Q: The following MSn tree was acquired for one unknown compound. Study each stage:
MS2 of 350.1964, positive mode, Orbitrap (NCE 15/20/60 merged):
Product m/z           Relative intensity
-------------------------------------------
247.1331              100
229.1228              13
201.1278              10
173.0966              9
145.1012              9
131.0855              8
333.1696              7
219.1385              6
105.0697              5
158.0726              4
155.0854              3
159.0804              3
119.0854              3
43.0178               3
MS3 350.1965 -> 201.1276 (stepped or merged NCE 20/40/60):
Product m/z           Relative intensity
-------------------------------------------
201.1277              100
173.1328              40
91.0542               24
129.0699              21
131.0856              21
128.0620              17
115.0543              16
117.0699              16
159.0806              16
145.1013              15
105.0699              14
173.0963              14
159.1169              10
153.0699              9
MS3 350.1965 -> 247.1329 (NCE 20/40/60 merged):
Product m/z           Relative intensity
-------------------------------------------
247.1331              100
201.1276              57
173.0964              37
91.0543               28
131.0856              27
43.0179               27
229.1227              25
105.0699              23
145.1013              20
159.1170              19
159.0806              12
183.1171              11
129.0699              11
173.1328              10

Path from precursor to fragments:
C19H28NO5+ -(C5H11NO4)-> C14H17O+
C19H28NO5+ -(C4H9NO2)-> C15H19O3+
Which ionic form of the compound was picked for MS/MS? [M+NH4]+
Deduce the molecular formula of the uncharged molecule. C19H24O5
Name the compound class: Lipids and lipid-like molecules > Prenol lipids > Terpene lactones
Predicted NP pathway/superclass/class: Terpenoids; Sesquiterpenoids
Name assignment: Arnicolide D
Any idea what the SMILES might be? C=C(C)C(=O)OC1C2C(CC(C)C3C=CC(=O)C31C)OC(=O)C2C
